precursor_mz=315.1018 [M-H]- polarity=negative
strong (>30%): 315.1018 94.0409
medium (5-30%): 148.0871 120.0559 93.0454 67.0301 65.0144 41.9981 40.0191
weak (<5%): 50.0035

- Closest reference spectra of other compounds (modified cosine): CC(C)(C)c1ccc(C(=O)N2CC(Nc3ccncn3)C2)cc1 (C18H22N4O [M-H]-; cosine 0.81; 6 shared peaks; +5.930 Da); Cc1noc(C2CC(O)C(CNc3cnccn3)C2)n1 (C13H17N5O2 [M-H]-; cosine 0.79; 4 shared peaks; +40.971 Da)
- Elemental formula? C16H17ClN4O
- For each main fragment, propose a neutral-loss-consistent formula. 120.0559 C6H6N3-, 94.0409 C4H4N3-, 93.0454 C5H5N2-
- Calc. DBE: 10
- Proposed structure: O=C(c1ccccc1Cl)N1CCC(Nc2ccncn2)CC1
- Which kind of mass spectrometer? Orbitrap ID-X, MSn scans merged into one pseudo-MS2
- CE: merged NCE 20/40/45/60
